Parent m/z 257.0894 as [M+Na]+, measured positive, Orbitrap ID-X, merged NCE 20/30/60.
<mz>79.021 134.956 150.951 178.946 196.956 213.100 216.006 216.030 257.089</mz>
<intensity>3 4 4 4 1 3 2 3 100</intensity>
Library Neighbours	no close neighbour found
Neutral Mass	234.1004
Candidate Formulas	C12H14N2O3 (-1.1 ppm), C6H15N6O2P (+3.3 ppm), C7H14F4N2O2 (+4.4 ppm); 5 CHNOPSFCl formulas within 5 ppm
Formula	C12H14N2O3
Groups	carboxylic acid; amide; pyridine
Smiles	OC(=O)c1cccc(C(=O)NC2(C)CCC2)n1
